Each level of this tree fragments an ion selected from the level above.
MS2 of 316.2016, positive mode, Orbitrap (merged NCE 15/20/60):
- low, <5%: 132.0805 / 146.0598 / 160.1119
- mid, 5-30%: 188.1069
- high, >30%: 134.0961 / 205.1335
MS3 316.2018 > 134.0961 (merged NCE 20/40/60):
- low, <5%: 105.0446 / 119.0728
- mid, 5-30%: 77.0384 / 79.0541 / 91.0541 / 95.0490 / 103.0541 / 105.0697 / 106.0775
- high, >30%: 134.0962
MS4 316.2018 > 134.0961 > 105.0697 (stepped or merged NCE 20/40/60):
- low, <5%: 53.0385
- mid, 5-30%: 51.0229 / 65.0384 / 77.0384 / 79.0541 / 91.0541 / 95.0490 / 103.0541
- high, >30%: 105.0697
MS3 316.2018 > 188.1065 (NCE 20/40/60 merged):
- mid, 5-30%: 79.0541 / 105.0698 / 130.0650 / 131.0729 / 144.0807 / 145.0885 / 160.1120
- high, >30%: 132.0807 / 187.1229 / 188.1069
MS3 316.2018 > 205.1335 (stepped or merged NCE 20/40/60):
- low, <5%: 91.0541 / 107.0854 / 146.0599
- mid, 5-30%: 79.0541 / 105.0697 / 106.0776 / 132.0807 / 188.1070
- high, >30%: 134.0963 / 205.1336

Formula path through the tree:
C18H26N3O2+ -(C9H14N2O2)-> C9H12N+ -(CH3N)-> C8H9+
C18H26N3O2+ -(C6H12N2O)-> C12H14NO+
C18H26N3O2+ -(C6H9NO)-> C12H17N2O+
ADDUCT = [M+H]+
FORMULA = C18H25N3O2
SMILES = Cc1ccc(N2CCC(NC(=O)NC3CCCC3)C2=O)cc1C
NAME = 1-CYCLOPENTYL-3-[1-(3,4-DIMETHYLPHENYL)-2-OXOPYRROLIDIN-3-YL]UREA
